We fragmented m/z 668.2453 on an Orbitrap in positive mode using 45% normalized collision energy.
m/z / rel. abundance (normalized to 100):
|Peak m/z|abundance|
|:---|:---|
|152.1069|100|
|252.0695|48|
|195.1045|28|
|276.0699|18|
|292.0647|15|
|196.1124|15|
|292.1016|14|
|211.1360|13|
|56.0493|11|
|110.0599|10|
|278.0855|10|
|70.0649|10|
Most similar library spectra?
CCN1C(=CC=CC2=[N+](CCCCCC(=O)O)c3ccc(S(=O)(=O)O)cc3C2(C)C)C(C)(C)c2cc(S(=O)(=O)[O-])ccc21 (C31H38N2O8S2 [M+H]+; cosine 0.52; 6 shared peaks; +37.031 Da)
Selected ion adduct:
[M]+
Provide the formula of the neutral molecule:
C34H42N3O7S2+
What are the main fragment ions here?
292.1016 C15H18NO3S+; 276.0699 C14H14NO3S+; 252.0695 C12H14NO3S+; 152.1069 C9H14NO+; 56.0493 C3H6N+
Predicted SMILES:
C#CCNC(=O)CCCCC[N+]1=C(C=CC=C2N(CC)c3ccc(S(=O)(=O)O)cc3C2(C)C)C(C)(C)c2cc(S(=O)(=O)O)ccc21
Best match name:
Cy3-YNE
